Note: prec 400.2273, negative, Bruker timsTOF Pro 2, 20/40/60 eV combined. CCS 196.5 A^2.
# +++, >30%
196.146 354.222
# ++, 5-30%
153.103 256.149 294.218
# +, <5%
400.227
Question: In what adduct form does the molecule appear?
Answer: [M+HCOO]-
Question: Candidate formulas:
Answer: C18H33N3O2S (-0.7 ppm), C16H35FNO4P (+0.9 ppm), C20H34ClNO2 (+3.6 ppm), C19H34NO3P (+4.1 ppm); 27 CHNOPSFCl formulas within 10 ppm
Question: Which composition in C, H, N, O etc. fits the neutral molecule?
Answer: C18H33N3O2S
Question: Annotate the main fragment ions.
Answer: 354.222 C18H32N3O2S-; 294.218 C16H28N3O2-; 256.149 C12H22N3OS-; 196.146 C10H18N3O-; 153.103 C8H13N2O-
Question: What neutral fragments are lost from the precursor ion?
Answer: CH2O2 (formic acid from the adduct) to 354.222
Question: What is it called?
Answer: 4-methyl-N-[({[1-(thiomorpholin-4-yl)cyclopentyl]methyl}carbamoyl)methyl]pentanamide
Question: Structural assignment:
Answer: CC(C)CCC(=O)NCC(=O)NCC1(N2CCSCC2)CCCC1
